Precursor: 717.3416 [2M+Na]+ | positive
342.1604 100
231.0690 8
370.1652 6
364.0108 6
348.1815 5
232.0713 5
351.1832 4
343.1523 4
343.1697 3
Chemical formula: C17H22FN5O2
Can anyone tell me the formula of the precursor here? C34H44F2N10NaO4+
Which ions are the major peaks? 370.1652 C17H22FN5NaO2+
Which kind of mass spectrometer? Bruker timsTOF Pro 2
Collision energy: 60 eV
CCS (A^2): 263.4
